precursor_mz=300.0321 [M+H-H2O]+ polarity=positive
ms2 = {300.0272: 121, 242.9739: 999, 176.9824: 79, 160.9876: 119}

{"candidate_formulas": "C10H12ClN5O3S (+1.4 ppm), C10H11F4NO4S (+2.8 ppm), C8H9ClFN9S (-6.4 ppm), C11H10F2N3O4P (-7.3 ppm), C8H11ClF3N5OS (+9.1 ppm); 70 CHNOPSFCl formulas within 10 ppm", "formula": "C10H11F4NO4S", "fragments": "242.9739 C7H3F4O3S+", "smiles": "c1(F)cccc(OC(F)(F)F)c1S(=O)(=O)NCC(C)O", "name": "2-fluoro-N-[(2R)-2-hydroxypropyl]-6-(trifluoromethoxy)benzene-1-sulfonamide", "instrument": "Bruker timsTOF Pro 2", "collision_energy": "20 eV", "ccs": "155.9"}
